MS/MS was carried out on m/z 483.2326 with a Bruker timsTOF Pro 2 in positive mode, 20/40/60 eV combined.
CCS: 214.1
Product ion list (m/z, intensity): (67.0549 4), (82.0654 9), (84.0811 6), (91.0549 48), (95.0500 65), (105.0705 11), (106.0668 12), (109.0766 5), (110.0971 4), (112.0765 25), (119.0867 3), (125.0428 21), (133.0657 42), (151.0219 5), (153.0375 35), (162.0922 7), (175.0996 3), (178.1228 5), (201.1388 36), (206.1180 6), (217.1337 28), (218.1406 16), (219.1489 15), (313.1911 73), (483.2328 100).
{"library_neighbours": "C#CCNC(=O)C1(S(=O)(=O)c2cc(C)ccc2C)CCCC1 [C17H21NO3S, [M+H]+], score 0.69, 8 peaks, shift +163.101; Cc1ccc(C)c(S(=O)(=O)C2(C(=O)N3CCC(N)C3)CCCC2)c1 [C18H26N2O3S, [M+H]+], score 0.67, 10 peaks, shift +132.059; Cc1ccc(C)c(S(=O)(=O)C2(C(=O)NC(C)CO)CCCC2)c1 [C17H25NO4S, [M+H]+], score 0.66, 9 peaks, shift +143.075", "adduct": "[M+H]+", "neutral_mass": "482.2239", "formula": "C27H34N2O4S", "fragments": "313.1911 C19H25N2O2+, 95.0500 C6H7O+, 91.0549 C7H7+", "diagnostic_ions": "91.0549 = benzyl/tropylium", "smiles": "Cc1ccc(C)c(S(=O)(=O)C2(C(=O)N3CCC(C(=O)NCc4ccccc4)CC3)CCCC2)c1", "name": "N-benzyl-1-[1-(2,5-dimethylbenzenesulfonyl)cyclopentanecarbonyl]piperidine-4-carboxamide"}
